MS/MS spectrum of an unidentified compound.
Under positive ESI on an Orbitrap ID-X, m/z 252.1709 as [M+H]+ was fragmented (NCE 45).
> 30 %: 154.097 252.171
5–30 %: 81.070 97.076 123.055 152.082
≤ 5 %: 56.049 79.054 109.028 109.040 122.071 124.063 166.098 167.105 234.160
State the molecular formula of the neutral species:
C13H21N3O2
Structure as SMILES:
COc1nc(C)cc(N(C)CC2(O)CCCC2)n1
